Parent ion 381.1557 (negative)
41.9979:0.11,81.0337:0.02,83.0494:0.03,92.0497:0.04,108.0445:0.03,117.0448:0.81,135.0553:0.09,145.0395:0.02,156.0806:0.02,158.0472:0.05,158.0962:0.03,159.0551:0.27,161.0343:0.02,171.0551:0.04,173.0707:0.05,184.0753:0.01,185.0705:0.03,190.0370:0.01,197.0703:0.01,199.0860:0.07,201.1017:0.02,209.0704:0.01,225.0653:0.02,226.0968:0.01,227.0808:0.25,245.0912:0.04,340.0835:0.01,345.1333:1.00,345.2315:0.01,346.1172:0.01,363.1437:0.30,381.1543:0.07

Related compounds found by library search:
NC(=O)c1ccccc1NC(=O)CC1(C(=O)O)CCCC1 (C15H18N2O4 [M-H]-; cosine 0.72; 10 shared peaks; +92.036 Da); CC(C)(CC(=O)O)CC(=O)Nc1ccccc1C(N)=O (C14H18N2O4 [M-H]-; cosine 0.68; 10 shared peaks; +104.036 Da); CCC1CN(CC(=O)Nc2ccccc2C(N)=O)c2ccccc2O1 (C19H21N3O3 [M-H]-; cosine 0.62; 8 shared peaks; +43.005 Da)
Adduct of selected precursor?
[M-H]-
Neutral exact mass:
382.1641
Which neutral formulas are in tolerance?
C15H31ClN4OS2 (+0.5 ppm), C12H27Cl2F3N6 (+0.9 ppm), C20H22N4O4 (-3.0 ppm), C12H24ClFN8O3 (-3.7 ppm); 47 CHNOPSFCl formulas within 5 ppm
Based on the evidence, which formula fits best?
C20H22N4O4
Can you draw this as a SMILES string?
NC(=O)c1ccccc1NC(=O)CCCCC(=O)Nc1ccccc1C(N)=O
What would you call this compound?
N,N'-bis(2-carbamoylphenyl)hexanediamide
MS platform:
Orbitrap ID-X
Energy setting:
merged NCE 15/20/60
